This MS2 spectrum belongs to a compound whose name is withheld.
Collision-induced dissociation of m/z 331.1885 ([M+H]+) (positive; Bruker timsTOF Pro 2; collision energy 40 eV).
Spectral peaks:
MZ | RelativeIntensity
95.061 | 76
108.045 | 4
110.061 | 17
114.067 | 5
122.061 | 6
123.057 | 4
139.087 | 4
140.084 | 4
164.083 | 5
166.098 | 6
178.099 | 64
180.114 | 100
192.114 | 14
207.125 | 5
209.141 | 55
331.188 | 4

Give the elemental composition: C16H22N6O2
Structure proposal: CN(C)c1nc(O)cc(C2CCN(C(=O)Cc3cnn(C)c3)C2)n1
Common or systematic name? 1-{3-[2-(dimethylamino)-6-hydroxypyrimidin-4-yl]pyrrolidin-1-yl}-2-(1-methyl-1H-pyrazol-4-yl)ethan-1-one
